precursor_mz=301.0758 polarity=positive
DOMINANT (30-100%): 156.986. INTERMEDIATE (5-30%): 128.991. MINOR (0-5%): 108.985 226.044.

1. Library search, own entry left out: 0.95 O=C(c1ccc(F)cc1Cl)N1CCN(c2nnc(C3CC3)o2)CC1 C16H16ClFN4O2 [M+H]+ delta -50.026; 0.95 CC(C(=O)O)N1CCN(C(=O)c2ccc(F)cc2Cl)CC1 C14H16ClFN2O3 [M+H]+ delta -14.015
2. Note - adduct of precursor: [M+H]+
3. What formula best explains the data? C13H14ClFN2O3
4. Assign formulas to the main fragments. 156.986 C7H3ClFO+; 128.991 C6H3ClF+
5. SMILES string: O=C(O)CN1CCN(C(=O)c2c(F)cccc2Cl)CC1
6. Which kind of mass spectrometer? Bruker timsTOF Pro 2
7. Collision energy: 40 eV
8. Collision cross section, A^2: 168.2
